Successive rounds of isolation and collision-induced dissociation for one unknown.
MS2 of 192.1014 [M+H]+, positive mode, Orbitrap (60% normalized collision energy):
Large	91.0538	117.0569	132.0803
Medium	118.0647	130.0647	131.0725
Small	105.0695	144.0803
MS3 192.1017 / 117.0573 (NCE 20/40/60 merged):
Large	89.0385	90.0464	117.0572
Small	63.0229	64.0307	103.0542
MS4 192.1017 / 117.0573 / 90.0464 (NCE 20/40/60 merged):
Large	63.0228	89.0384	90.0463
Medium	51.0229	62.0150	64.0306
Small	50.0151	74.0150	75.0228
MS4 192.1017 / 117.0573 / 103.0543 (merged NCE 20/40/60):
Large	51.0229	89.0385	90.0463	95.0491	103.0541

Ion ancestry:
C11H14NO2+, minus C3H7O2 gives C8H7N+, minus CHN gives C7H6+
C11H14NO2+, minus C3H7O2 gives C8H7N+, minus N gives C8H7+
- Top-ranked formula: C11H13NO2
- Best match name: 2-(1-methyl-2,3-dihydro-1H-indol-3-yl)acetic acid
- SMILES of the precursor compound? CN1CC(CC(=O)O)c2ccccc21
